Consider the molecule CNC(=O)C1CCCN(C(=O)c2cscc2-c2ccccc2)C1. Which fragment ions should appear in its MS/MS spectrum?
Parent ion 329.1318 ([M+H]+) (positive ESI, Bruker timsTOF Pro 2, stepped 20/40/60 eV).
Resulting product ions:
115.0545 41
125.1077 2 C7H13N2+
159.0268 19 C10H7S+
187.0218 100 C11H7OS+
298.0904 5 C17H16NO2S+
329.1325 24 C18H21N2O2S+
